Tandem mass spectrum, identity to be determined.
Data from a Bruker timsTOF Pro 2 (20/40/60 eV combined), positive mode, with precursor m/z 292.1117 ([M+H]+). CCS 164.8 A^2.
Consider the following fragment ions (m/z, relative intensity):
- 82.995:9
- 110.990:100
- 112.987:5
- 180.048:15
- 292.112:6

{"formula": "C14H17N3O2S", "smiles": "CC(C)c1nc(C2CCCN2C(=O)c2ccsc2)no1"}
